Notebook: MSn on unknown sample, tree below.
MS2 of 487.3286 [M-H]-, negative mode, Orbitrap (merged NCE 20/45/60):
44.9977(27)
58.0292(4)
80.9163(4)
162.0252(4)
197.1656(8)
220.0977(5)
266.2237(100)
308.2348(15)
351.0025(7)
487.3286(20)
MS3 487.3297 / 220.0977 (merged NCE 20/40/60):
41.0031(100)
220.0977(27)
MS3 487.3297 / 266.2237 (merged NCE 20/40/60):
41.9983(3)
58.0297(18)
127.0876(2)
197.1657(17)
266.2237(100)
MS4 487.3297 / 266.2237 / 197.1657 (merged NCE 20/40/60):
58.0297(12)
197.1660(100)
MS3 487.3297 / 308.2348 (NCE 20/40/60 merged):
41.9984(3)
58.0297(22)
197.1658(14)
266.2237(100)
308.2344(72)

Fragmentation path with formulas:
C27H43N4O4-, minus C15H29N3O gives C12H14NO3-
C27H43N4O4-, minus C12H15NO3 gives C15H28N3O-, minus C4H7N gives C11H21N2O-
C27H43N4O4-, minus C10H13NO2 gives C17H30N3O2-
What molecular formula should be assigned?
C27H44N4O4
Top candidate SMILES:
CCOC(=O)c1[nH]c(C)c(CCC(=O)N2CCCC(C(=O)NCCCN3CCCCCC3)C2)c1C
